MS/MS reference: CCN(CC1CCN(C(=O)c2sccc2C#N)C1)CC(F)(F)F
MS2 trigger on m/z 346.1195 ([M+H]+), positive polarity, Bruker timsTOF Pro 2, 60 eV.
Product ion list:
- 30-100%: 135.986
- 5-30%: 92.031, 107.990, 112.037, 137.982, 140.069
- 0-5%: 64.018
CCS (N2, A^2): 167.1
